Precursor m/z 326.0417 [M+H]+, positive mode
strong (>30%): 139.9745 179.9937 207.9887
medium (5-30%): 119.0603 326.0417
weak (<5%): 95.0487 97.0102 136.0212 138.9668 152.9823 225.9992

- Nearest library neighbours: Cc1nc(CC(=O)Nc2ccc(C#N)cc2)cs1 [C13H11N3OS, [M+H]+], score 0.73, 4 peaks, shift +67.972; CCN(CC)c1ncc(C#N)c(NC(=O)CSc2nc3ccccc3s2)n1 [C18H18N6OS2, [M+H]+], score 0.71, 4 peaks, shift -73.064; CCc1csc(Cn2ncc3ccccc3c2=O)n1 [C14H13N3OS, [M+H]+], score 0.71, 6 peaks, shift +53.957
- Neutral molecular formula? C16H11N3OS2
- Top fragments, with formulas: 179.9937 C8H6NS2+, 119.0603 C7H7N2+
- RDB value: 13
- Annotation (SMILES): c1ccc(-c2noc(Cc3nc(-c4cccs4)cs3)n2)cc1
- Which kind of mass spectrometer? Orbitrap ID-X
- Energy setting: NCE 20/30/60 merged
